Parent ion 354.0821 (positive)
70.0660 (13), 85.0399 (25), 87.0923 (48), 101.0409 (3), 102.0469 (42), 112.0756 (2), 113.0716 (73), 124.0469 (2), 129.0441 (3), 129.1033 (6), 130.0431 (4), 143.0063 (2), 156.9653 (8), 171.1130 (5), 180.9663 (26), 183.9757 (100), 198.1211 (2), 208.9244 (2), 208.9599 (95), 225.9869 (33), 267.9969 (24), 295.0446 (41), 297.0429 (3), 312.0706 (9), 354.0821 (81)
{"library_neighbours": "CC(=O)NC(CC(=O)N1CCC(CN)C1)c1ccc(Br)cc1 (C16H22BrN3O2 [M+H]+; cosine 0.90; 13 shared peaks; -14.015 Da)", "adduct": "[M+H]+", "formula": "C15H20BrN3O2", "fragments": "295.0446 C13H16BrN2O+; 225.9869 C9H9BrNO+; 208.9599 C9H6BrO+; 183.9757 C7H7BrN+; 180.9663 C8H6Br+; 113.0716 C5H9N2O+; 87.0923 C4H11N2+; 85.0399 C3H5N2O+", "diagnostic_ions": "70.0660 = pyrrolinium (proline/pyrrolidine immonium)", "smiles": "CC(=O)NC(CC(=O)N1CCC(N)C1)c1ccc(Br)cc1", "instrument": "Bruker timsTOF Pro 2", "collision_energy": "stepped 20/40/60 eV", "ccs": "178.1"}
